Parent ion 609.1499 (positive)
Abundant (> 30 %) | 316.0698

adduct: [2M+Na]+
formula: C16H11N3O3
fragments: 316.0698 C16H11N3NaO3+
instrument: Bruker timsTOF Pro 2
collision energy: 20 eV
ccs: 242.8
